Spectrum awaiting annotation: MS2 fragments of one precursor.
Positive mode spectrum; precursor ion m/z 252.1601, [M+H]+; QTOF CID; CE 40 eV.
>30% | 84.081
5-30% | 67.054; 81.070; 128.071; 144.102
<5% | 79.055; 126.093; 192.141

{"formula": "C14H21NO3", "groups": "carboxylic acid, amide, piperidine", "smiles": "O=C(O)CC1CCCCN1C(=O)CC1C=CCC1"}
